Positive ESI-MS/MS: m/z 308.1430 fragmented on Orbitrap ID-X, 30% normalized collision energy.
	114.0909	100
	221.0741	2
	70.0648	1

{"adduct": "[M+H]+", "neutral_mass": "307.1354", "candidate_formulas": "C15H21N3O2S (+0.9 ppm), C23H17N (-1.2 ppm), C14H23ClFNO3 (+2.2 ppm), C12H19F6NO (-4.4 ppm); 15 CHNOPSFCl formulas within 5 ppm", "formula": "C15H21N3O2S", "fragments": "114.0909 C6H12NO+", "groups": "tertiary amine, thioether, benzene ring, morpholine, imidazole", "smiles": "CCOc1ccc2nc(SCCN3CCOCC3)[nH]c2c1", "name": "Fabomotizole"}
